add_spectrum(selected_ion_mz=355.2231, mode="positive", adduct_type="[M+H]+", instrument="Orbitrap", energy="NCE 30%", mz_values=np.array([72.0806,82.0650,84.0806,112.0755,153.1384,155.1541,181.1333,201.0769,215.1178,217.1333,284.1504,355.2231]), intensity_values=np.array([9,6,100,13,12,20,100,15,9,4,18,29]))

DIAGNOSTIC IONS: 84.0806 = tetrahydropyridinium (piperidine type)
FORMULA: C19H26N6O
RDBE: 10
GROUPS: tertiary amine, urea, benzene ring, piperidine, pyrrolidine
SMILES: O=C(Nc1cccc(Cn2cncn2)c1)N1CCCC(N2CCCC2)C1
